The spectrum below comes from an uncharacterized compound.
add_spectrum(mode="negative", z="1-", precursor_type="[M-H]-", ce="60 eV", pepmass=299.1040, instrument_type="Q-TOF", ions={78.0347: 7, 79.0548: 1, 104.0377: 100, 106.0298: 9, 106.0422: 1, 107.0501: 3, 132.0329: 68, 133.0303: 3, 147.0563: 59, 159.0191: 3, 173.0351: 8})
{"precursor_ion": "C16H15N2O4-", "fragments": "173.0351 C9H5N2O2-, 147.0563 C8H7N2O-, 132.0329 C7H4N2O-, 106.0298 C6H4NO-, 104.0377 C6H4N2-", "formula": "C16H16N2O4", "smiles": "C1=CCC(C(=O)O)C(C(=O)Nc2ccc3oc(C)nc3c2)C1"}
